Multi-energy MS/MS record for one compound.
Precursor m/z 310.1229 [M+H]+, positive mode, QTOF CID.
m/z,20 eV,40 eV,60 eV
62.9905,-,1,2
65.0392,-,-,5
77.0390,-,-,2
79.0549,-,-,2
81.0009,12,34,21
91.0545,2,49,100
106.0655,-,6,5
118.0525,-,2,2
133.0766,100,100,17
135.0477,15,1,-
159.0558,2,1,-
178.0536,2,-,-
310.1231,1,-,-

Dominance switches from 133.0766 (C8H9N2+) to 91.0545 (C7H7+) across the collision energy range.
Question: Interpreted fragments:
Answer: 135.0477 C5H11O2S+; 133.0766 C8H9N2+; 91.0545 C7H7+; 81.0009 CH5O2S+
Question: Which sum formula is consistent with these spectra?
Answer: C14H19N3O3S
Question: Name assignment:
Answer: N-(4-methanesulfonylbutan-2-yl)-3-(4-methylphenyl)-1,2,4-oxadiazol-5-amine
Question: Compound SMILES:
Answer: Cc1ccc(-c2noc(NC(C)CCS(C)(=O)=O)n2)cc1
